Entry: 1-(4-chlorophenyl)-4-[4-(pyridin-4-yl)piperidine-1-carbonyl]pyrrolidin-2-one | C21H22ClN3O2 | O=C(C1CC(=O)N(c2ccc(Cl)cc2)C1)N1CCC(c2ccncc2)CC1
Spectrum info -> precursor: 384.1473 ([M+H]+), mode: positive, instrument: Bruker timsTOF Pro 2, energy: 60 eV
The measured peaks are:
mz,Abundance
77.040,0.05
104.050,0.06
105.058,0.10
111.000,0.06
112.008,0.05
118.066,0.02
120.082,0.15
130.066,0.03
131.074,0.03
140.027,1.00
144.082,0.04
146.097,0.08
163.124,0.08
194.037,0.02
217.134,0.24
Collision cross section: 187.7
